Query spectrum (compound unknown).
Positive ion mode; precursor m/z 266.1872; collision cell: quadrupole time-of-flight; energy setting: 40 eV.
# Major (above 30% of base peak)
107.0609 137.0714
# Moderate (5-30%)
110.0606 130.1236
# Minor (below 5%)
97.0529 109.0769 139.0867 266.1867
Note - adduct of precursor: [M+H]+. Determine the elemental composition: C14H23N3O2. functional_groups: tertiary amine; pyrazole. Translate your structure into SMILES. CN(CCC1CCCO1)Cc1n[nH]c2c1COCC2.
